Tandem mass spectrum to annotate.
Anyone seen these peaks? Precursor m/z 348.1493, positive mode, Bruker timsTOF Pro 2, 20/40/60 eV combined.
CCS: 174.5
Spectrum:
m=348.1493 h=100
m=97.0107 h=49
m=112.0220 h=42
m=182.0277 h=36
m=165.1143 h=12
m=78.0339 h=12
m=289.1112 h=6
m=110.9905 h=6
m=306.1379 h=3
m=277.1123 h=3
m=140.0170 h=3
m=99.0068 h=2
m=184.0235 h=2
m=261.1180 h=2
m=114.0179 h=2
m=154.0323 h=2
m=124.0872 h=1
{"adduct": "[M+H]+", "formula": "C16H21N5O2S", "smiles": "CC(=O)NCc1ccc(C(=O)N2CCn3c(nnc3C(C)C)C2)s1", "name": "N-({5-[3-(propan-2-yl)-5H,6H,7H,8H-[1,2,4]triazolo[4,3-a]pyrazine-7-carbonyl]thiophen-2-yl}methyl)acetamide"}
